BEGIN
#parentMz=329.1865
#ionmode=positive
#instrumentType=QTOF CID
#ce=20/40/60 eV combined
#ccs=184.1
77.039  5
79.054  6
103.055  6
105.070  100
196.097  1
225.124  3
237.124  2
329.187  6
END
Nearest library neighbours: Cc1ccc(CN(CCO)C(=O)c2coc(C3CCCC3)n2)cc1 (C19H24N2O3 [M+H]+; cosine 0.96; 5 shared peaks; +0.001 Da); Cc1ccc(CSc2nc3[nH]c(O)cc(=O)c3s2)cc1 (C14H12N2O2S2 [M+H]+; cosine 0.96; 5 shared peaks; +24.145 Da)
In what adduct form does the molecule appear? [M+H]+
Based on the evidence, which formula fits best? C19H24N2O3
Assign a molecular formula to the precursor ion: C19H25N2O3+
Determine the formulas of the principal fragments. 105.070 C8H9+, 103.055 C8H7+, 79.054 C6H7+
Calculate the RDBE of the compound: 9
Chemical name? 4-(3-cyclopropyl-3-hydroxyazetidine-1-carbonyl)-1-[(4-methylphenyl)methyl]pyrrolidin-2-one
Q: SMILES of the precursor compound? Cc1ccc(CN2CC(C(=O)N3CC(O)(C4CC4)C3)CC2=O)cc1
